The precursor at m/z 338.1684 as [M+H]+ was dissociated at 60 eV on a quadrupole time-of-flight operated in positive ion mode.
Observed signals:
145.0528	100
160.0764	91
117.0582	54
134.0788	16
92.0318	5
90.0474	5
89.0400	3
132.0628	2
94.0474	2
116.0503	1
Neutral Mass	337.1602
Fragments	134.0788 C6H10F2N+, 92.0318 C3H4F2N+
Formula	C17H21F2N3O2
Smiles	COc1ccc2[nH]cc(CC(=O)NC3CCN(CC(F)F)C3)c2c1
